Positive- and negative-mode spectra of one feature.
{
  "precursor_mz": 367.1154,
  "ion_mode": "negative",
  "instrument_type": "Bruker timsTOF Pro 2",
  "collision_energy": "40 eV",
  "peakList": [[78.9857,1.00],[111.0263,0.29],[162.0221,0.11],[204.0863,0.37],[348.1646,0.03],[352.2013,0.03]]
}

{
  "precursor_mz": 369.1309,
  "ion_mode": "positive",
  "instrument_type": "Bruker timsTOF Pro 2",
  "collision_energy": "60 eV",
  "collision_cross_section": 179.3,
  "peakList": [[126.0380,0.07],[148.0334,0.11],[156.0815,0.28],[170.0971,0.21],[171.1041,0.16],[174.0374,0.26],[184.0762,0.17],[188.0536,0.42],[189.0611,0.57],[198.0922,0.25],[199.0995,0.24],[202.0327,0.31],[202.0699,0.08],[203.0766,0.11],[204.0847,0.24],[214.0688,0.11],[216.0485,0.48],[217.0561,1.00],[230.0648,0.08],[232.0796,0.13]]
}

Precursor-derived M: 368.1227 from 367.1154 as [M-H]-, 368.1236 from 369.1309 as [M+H]+.
1. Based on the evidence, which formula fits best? C17H24N2O3S2
2. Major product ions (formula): from the [M-H]- precursor, 204.0863 C12H14NS-, 162.0221 C5H8NO3S-, 111.0263 C6H7S-, 78.9857 CH3O2S-
3. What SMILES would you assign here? Cc1sc(-n2c(C)ccc2C)c(C(=O)NCCCS(C)(=O)=O)c1C
